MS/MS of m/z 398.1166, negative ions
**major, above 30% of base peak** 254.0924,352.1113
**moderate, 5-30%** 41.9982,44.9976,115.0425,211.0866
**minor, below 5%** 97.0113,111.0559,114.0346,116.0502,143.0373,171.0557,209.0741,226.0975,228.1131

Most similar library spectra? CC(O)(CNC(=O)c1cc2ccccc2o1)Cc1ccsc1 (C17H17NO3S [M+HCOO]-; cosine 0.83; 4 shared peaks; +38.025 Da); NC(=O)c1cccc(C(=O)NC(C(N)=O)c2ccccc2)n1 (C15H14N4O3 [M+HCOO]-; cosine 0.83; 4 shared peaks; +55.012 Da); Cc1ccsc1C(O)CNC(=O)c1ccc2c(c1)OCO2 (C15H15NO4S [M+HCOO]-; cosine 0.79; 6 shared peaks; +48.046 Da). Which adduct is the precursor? [M+HCOO]-. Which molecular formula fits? C19H19N3O2S. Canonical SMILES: O=C(Cc1ccsc1)NC1CCN(C(=O)c2ccc3cc[nH]c3c2)C1. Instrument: Orbitrap ID-X, MSn scans merged into one pseudo-MS2. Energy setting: NCE 15/20/40/60 merged.
